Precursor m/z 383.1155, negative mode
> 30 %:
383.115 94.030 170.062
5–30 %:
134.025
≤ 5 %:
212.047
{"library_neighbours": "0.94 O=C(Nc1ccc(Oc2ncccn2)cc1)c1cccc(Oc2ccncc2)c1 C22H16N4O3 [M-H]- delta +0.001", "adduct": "[M-H]-", "neutral_mass": "384.1222", "candidate_formulas": "C22H16N4O3 (+1.4 ppm), C17H22FN2O5P (-5.9 ppm), C17H14F2N8O (-8.0 ppm); 140 CHNOPSFCl formulas within 10 ppm", "formula": "C22H16N4O3", "smiles": "O=C(Nc1ccc(Oc2ncccn2)cc1)c1ccc(Oc2ccncc2)cc1", "instrument": "Bruker timsTOF Pro 2", "collision_energy": "20/40/60 eV combined", "ccs": "207.6"}
